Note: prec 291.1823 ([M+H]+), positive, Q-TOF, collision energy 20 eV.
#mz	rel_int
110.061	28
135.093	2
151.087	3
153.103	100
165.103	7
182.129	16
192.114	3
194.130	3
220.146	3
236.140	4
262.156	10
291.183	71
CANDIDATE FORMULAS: C15H22N4O2 (+2.6 ppm), C10H22F4N4O (+7.1 ppm), C8H19FN10O (+7.9 ppm), C10H20F2N8 (-9.9 ppm); 12 CHNOPSFCl formulas within 10 ppm
FORMULA: C15H22N4O2
SMILES: CCc1ncc(CNCC2CCOC2c2nccn2C)o1
NAME: [(2-ethyl-1,3-oxazol-5-yl)methyl]({[(2R,3S)-2-(1-methyl-1H-imidazol-2-yl)oxolan-3-yl]methyl})amine
